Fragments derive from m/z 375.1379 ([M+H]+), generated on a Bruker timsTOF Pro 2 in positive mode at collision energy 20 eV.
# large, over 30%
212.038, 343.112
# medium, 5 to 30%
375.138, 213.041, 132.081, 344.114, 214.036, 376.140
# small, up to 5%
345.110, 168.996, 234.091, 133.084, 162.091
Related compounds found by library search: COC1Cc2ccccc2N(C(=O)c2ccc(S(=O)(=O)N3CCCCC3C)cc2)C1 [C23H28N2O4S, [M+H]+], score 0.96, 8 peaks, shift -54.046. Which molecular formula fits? C19H22N2O4S. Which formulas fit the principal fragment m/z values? 343.112 C18H19N2O3S+; 212.038 C9H10NO3S+; 132.081 C9H10N+. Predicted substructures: amide; methoxy; sulfonamide; benzene ring. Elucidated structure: COC1Cc2ccccc2N(C(=O)c2cccc(S(=O)(=O)N(C)C)c2)C1. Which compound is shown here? 3-(3-methoxy-1,2,3,4-tetrahydroquinoline-1-carbonyl)-N,N-dimethylbenzene-1-sulfonamide.
